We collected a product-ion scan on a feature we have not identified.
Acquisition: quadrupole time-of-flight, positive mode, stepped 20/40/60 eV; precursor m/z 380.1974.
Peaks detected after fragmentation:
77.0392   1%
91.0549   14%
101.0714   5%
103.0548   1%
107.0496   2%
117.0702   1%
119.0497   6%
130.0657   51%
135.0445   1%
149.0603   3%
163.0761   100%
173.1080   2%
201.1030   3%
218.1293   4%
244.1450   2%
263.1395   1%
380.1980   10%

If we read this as [M+H]+, the neutral should be 380.1974 - 1.0073 = 379.1901 Da.
Got 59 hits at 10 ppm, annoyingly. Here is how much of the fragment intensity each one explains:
C22H25N3O3 +1.4 ppm, 100%
C19H26FN3O4 -1.6 ppm, 100%
C16H26N7O2P +4.1 ppm, 100%
Result: C22H25N3O3 (+1.4 ppm, RDBE 12). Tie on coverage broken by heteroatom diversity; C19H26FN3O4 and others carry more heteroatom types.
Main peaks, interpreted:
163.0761 C10H11O2+, loss of C12H15N3O
130.0657 C9H8N+, loss of C13H18N2O3
119.0497 C8H7O+, loss of C14H19N3O2
101.0714 C4H9N2O+, loss of C18H17NO2
91.0549 C7H7+, loss of C15H19N3O3; benzyl/tropylium
Pretty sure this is CCN(Cc1ccc2[nH]ccc2c1)C(=O)NC(C)c1ccc2c(c1)OCCO2 - formula checks out as C22H25N3O3.
